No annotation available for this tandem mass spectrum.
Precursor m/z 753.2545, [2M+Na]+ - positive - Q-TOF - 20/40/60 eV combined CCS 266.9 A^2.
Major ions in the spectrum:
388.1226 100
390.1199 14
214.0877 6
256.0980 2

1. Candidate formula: C15H27NO5S2
2. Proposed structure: C1CC(N(CCCC)C(=O)CS(=O)(=O)C2CCCC2)CS1(=O)=O
